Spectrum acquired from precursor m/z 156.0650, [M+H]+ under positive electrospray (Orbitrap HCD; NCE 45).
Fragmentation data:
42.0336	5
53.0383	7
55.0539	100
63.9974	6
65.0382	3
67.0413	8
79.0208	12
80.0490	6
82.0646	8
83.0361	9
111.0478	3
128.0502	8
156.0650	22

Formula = C7H9NO3
Smiles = C(=O)(O)c1nc(CCC)co1
